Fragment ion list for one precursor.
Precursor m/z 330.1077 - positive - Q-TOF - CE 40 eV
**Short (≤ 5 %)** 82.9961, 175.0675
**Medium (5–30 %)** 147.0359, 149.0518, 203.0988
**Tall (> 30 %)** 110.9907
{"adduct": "[M+H]+", "neutral_mass": "329.0998", "precursor_ion": "C17H17FN3OS+", "fragments": "203.0988 C12H12FN2+, 175.0675 C10H8FN2+, 149.0518 C8H6FN2+, 147.0359 C8H4FN2+, 110.9907 C5H3OS+", "formula": "C17H16FN3OS", "rdbe": "11", "groups": "amide; aniline nitrogen; nitrile; benzene ring; piperidine; thiophene; aryl fluoride", "smiles": "N#Cc1ccc(N2CCC(NC(=O)c3ccsc3)CC2)c(F)c1"}
